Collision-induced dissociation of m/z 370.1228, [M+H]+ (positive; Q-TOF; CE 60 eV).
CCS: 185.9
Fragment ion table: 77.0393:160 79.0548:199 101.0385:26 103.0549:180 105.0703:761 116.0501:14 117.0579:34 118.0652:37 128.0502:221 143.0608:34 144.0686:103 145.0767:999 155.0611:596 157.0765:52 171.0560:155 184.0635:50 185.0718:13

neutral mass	369.1147
precursor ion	C19H20N3O3S+
fragments	155.0611 C10H7N2+; 145.0767 C9H9N2+; 128.0502 C9H6N+; 105.0703 C8H9+; 103.0549 C8H7+
diagnostic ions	77.0393 = phenyl
formula	C19H19N3O3S
rdbe	12
groups	amide; sulfonamide; benzene ring; pyridine
name	2-(2,5-dimethylbenzenesulfonamido)-N-(quinolin-8-yl)acetamide
smiles	c1ccc2cccnc2c1NC(=O)CNS(=O)(=O)c1cc(C)ccc1C
